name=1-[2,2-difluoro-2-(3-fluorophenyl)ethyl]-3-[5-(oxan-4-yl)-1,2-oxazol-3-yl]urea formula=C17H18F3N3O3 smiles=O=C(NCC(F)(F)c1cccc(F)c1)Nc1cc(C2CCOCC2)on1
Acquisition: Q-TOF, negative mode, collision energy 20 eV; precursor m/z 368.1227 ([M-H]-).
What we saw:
# tall (over 30%)
154.047 [C8H6F2N-] / 348.116 [C17H16F2N3O3-]
# medium (5 to 30%)
167.082 [C8H11N2O2-] / 368.117
CCS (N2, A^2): 197.0
